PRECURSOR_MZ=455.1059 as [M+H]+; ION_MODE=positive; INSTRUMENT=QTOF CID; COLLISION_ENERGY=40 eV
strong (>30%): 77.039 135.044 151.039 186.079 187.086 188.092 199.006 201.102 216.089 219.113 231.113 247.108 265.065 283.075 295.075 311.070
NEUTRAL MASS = 454.0981
PRECURSOR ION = C18H23N4O6S2+
FRAGMENTS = 295.075 C13H15N2O4S+; 283.075 C12H15N2O4S+; 265.065 C12H13N2O3S+; 199.006 C8H7O4S+; 135.044 C8H7O2+; 77.039 C6H5+
DIAGNOSTIC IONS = 77.039 = phenyl
FORMULA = C18H22N4O6S2
RDBE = 10
SMILES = S(=O)(=O)(c1cc(S(=O)(=O)n2nc(C)cc2C)c(OC)cc1OC)n1nc(C)cc1C
NAME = 1-{5-[(3,5-dimethyl-1H-pyrazol-1-yl)sulfonyl]-2,4-dimethoxybenzenesulfonyl}-3,5-dimethyl-1H-pyrazole
